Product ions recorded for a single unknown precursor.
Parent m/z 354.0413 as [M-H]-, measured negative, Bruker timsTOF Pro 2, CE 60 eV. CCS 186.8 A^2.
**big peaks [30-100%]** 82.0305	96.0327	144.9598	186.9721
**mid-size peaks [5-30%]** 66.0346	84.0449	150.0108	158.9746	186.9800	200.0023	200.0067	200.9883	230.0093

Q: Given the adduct [M-H]-, what is the neutral mass? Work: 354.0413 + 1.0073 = 355.0486 Da.
Accurate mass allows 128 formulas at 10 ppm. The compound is C15H15Cl2N3O3 (-1.3 ppm, 9 rings plus double bonds).
Assigned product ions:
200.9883 C9H7Cl2O-, loss of C6H7N3O2
186.9721 C8H5Cl2O-, loss of C7H9N3O2
150.0108 C8H5ClN-, loss of C7H9ClN2O3
144.9598 C6H3Cl2-, loss of C9H11N3O3
84.0449 C4H6NO-, loss of C11H8Cl2N2O2
82.0305 C4H4NO-, loss of C11H10Cl2N2O2
66.0346 C4H4N-, loss of C11H10Cl2N2O3
The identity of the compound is Cc1cc(NC(=O)N2CCOC(c3ccc(Cl)c(Cl)c3)C2)no1, formula C15H15Cl2N3O3.
